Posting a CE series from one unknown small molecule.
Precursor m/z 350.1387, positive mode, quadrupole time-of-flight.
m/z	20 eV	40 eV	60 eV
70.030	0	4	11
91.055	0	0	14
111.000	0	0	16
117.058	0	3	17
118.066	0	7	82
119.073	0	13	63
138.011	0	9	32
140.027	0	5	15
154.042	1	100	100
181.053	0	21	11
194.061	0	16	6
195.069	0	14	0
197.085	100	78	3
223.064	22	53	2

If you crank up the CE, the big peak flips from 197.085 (C10H14ClN2+) to 154.042 (C8H9ClN+).
- Precursor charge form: [M+H]+
- Fragment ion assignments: 223.064 C11H12ClN2O+; 197.085 C10H14ClN2+; 195.069 C10H12ClN2+; 181.053 C9H10ClN2+; 154.042 C8H9ClN+; 140.027 C7H7ClN+; 138.011 C7H5ClN+; 119.073 C8H9N+
- Suggest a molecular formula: C16H20ClN5O2
- Enter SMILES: Cc1noc(CCNC(=O)N2CCN(c3ccccc3Cl)CC2)n1
